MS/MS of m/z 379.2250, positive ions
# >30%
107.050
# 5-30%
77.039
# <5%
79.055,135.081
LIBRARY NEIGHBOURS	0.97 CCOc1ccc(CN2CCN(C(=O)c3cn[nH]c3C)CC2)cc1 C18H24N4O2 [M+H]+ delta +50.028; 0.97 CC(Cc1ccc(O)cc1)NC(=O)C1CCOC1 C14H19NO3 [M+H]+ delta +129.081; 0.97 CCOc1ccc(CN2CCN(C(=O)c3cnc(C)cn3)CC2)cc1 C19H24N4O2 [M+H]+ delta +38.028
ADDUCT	[M+H]+
NEUTRAL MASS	378.2168
FORMULA	C21H26N6O
SMILES	CCOc1ccc(CN2CCN(c3ncnc4c3ncn4C3CC3)CC2)cc1
INSTRUMENT	Bruker timsTOF Pro 2
COLLISION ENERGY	60 eV
CCS	204.1
